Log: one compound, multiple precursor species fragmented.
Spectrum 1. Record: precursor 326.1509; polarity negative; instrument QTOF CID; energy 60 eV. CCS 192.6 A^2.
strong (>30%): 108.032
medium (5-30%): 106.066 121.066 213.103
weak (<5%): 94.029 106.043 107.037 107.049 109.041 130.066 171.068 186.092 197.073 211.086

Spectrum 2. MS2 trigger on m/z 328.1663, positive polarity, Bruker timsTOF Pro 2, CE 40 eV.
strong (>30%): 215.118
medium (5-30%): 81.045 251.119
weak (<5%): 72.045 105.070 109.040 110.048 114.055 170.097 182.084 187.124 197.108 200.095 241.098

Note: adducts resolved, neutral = 327.1582 from 326.1509 as [M-H]-, 327.1590 from 328.1663 as [M+H]+.
Q: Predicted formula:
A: C18H21N3O3
Q: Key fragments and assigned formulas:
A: from the [M+H]+ precursor, 251.119 C16H15N2O+, 215.118 C13H15N2O+, 114.055 C5H8NO2+, 109.040 C5H5N2O+, 81.045 C4H5N2+
Q: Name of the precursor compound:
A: N-[2-(2,3-dimethylphenoxy)pyridin-3-yl]-3-acetamidopropanamide
Q: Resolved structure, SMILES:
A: CC(=O)NCCC(=O)Nc1cccnc1Oc1cccc(C)c1C
